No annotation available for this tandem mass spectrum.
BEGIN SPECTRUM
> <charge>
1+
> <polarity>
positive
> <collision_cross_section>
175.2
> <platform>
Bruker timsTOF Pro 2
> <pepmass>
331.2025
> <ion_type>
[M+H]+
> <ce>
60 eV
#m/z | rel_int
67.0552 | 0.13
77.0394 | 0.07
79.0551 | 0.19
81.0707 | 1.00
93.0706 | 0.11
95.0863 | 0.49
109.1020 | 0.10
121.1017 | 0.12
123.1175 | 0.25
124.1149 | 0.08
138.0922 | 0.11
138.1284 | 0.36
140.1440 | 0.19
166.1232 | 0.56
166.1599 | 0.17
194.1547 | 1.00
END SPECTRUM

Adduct [M+H]+ -> M = 331.2025 - 1.0073 = 330.1952 Da
Mass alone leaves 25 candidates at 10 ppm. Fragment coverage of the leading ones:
C12H26N8OS +0.6 ppm, 96%
C16H27FN2O4 -0.8 ppm, 96%
C19H26N2O3 +2.7 ppm, 96%
C14H27ClN6O +5.3 ppm, 96%
C13H27N6O2P +5.8 ppm, 96%
Tie-break: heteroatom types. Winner C19H26N2O3 (+2.7 ppm, RDBE 8); runner-up C12H26N8OS needs more element kinds.
Assign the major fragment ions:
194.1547 C12H20NO+, loss of C7H7NO2
166.1232 C10H16NO+, loss of C9H11NO2
138.1284 C9H16N+, loss of C10H11NO3
123.1175 C9H15+, loss of C10H12N2O3
95.0863 C7H11+, loss of C12H16N2O3
81.0707 C6H9+, loss of C13H18N2O3
79.0551 C6H7+, loss of C13H20N2O3
Fragment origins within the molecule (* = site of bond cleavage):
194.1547 *CCC(=O)N1CCC2(CCCC2)CC1
166.1232 *C(=O)N1CCC2(CCCC2)CC1
138.1284 *N1CCC2(CCCC2)CC1
123.1175 *CCC1(CC*)CCCC1
Compound: NC(=O)c1cccc(OCCC(=O)N2CCC3(CCCC3)CC2)c1; Formula: C19H26N2O3
